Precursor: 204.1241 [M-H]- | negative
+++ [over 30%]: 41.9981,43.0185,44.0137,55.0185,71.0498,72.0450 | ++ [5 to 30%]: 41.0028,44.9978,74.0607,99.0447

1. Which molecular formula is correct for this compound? C9H19NO4
2. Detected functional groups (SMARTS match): amide; alcohol
3. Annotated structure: C(=O)(NCCCO)C(O)C(C)(C)CO
4. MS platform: Orbitrap ID-X
5. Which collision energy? 60% (normalized)
